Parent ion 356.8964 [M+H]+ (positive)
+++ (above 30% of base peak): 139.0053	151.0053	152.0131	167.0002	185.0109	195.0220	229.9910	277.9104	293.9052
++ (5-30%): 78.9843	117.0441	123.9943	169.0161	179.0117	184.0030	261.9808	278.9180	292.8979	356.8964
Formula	C8H6ClIN2O2S
Neutral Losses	I (an iodine radical) to 229.9910
Smiles	CS(=O)(=O)c1nc2cc(I)c(Cl)cc2[nH]1
Instrument	Orbitrap ID-X
Collision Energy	NCE 60
